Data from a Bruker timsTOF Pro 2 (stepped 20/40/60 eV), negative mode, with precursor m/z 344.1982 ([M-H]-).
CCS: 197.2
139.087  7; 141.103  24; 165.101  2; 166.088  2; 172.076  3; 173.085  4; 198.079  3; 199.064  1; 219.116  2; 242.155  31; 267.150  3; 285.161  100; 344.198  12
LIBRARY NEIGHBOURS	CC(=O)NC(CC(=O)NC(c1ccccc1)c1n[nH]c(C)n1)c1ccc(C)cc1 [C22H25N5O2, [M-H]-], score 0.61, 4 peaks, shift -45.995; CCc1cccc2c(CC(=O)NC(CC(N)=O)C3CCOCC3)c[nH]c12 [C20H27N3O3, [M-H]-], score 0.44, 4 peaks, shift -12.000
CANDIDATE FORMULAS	C19H27N3O3 (+0.7 ppm), C9H28FN9O2S (-4.6 ppm), C18H32ClNO3 (-4.6 ppm), C13H29F2N3O5 (-5.9 ppm); 27 CHNOPSFCl formulas within 10 ppm
FORMULA	C19H27N3O3
PRECURSOR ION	C19H26N3O3-
FRAGMENTS	285.161 C17H21N2O2-, 242.155 C16H20NO-, 173.085 C11H11NO-, 172.076 C11H10NO-, 141.103 C7H13N2O-, 139.087 C7H11N2O-
GROUPS	amide; benzene ring
SMILES	CC(=O)NC(CC(=O)N(CC(N)=O)C1CCCC1)c1ccc(C)cc1
